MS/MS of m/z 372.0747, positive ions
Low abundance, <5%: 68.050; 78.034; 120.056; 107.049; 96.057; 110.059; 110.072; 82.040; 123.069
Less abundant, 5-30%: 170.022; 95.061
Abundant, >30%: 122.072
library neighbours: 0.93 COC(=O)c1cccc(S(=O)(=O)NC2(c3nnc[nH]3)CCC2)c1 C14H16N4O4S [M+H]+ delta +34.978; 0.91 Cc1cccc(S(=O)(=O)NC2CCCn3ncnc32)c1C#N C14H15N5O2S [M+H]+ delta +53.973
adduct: [M+H]+
candidate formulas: C14H15FN3O6P (-2.2 ppm), C14H12F3N5O2S (+2.8 ppm), C11H18F5NO3S2 (+7.0 ppm), C11H13N7O6S (+7.1 ppm), C13H11F6N3O3 (-8.2 ppm); 146 CHNOPSFCl formulas within 10 ppm
formula: C14H12F3N5O2S
fragments: 170.022 C8H3F3N+; 95.061 C5H7N2+; 68.050 C4H6N+
smiles: N#Cc1ccc(S(=O)(=O)NC2CCCn3ncnc32)cc1C(F)(F)F
instrument: Bruker timsTOF Pro 2
collision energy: 60 eV
ccs: 181.8
